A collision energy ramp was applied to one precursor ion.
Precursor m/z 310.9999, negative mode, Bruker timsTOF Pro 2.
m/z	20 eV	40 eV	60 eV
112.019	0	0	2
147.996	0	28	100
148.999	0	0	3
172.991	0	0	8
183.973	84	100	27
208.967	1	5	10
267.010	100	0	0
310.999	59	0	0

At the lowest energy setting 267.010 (C12H9Cl2N2O-) is the base peak; at the highest, 147.996 (C8H3ClN-) is.
1. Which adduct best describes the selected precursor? [M-H]-
2. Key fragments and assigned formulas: 267.010 C12H9Cl2N2O-; 183.973 C8H4Cl2N-; 147.996 C8H3ClN-
3. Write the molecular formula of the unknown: C13H10Cl2N2O3
4. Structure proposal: c1cc2[nH]c(C(=O)NC3(C(=O)O)CC3)c(Cl)c2cc1Cl
